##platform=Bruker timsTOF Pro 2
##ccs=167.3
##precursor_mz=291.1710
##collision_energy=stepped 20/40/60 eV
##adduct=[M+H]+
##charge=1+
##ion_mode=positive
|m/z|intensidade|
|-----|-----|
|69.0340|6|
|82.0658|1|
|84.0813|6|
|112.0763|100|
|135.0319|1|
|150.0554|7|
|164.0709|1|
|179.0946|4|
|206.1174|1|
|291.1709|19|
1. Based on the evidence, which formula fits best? C16H22N2O3
2. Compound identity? 1-[2-(6-methoxy-2-methyl-3,4-dihydro-2H-1,4-benzoxazin-4-yl)ethyl]pyrrolidin-2-one
3. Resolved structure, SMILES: COc1ccc2c(c1)N(CCN1CCCC1=O)CC(C)O2
